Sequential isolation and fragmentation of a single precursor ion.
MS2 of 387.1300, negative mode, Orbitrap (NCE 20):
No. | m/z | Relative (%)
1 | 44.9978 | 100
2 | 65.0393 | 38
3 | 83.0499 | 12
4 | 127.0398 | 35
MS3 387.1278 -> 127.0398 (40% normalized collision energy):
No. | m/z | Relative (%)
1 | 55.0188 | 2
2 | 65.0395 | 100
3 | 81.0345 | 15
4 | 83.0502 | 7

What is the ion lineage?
C17H23O10- -(C11H16O7)-> C6H7O3-
adduct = [M+HCOO]-
formula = C16H22O8
class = Organic acids and derivatives > Carboxylic acids and derivatives > Tricarboxylic acids and derivatives
smiles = C(O)(C(O)C=CC(OC(C)=O)C(C)OC(C)=O)C1CC=CC(=O)O1
main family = Lamiaceae
